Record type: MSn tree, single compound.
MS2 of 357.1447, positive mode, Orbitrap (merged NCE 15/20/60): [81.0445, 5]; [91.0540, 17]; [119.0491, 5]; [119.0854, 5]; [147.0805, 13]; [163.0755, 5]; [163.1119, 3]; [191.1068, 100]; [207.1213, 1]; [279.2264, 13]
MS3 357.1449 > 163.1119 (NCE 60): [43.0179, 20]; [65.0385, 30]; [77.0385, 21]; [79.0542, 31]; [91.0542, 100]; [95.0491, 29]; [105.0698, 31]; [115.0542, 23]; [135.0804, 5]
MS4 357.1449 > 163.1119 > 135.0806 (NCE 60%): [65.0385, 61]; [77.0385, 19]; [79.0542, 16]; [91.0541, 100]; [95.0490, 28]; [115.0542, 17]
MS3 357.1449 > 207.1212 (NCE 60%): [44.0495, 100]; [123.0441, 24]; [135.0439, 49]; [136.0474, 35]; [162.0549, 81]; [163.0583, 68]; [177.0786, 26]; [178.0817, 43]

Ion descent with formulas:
C19H21N2O5+ -(C8H6N2O4)-> C11H15O+ -(C2H4)-> C9H11O+
Adduct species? [M+H]+
Best-fit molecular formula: C19H20N2O5
Give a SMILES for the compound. CCOc1cc2c(cc1CNC(=O)c1cccc(C(=O)O)n1)OC(C)C2
